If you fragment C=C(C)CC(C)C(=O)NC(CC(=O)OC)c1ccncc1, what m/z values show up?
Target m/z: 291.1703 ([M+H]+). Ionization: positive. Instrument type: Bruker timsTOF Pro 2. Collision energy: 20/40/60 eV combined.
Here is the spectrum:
79.0420;9 C5H5N+
80.0498;11 C5H6N+
107.0611;27 C6H7N2+
121.0768;58 C7H9N2+
164.0712;10 C9H10NO2+
180.0898;28 C9H12N2O2+
231.1496;16 C14H19N2O+
291.1706;100 C16H23N2O3+
